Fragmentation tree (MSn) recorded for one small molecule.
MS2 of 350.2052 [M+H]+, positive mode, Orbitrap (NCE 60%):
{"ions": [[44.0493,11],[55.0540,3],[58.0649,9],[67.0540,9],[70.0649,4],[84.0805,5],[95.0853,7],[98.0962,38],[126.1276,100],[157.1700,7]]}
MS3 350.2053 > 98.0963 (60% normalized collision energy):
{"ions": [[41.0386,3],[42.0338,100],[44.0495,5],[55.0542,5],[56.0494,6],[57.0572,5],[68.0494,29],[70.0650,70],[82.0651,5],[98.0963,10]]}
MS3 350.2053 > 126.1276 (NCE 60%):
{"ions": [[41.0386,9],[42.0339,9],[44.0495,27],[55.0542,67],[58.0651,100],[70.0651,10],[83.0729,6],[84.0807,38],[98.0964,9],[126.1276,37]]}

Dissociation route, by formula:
C16H27F3N3O2+ -(C10H15F3N2O2)-> C6H12N+
C16H27F3N3O2+ -(C8H11F3N2O2)-> C8H16N+
FORMULA: C16H26F3N3O2
SMILES: O=C1NC(C(F)(F)F)CCC1C(=O)N(C)CCC1CCCCN1C
